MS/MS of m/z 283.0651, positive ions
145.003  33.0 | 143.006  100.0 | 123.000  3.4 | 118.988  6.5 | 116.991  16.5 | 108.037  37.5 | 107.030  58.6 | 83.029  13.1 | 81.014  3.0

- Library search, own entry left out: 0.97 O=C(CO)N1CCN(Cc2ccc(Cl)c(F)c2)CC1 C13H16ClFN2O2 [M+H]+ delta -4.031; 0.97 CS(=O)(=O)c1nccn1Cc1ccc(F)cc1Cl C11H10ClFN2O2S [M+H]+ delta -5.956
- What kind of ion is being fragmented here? [M+H]+
- Chemical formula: C13H12ClFN2O2
- Interpreted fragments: 143.006 C7H5ClF+; 123.000 C7H4Cl+; 108.037 C7H5F+; 107.030 C7H4F+
- Please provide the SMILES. Cc1cc(C(=O)N(C)Cc2c(F)cccc2Cl)on1
- Which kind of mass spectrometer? Bruker timsTOF Pro 2
- Which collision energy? 60 eV
- Collision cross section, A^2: 157.2
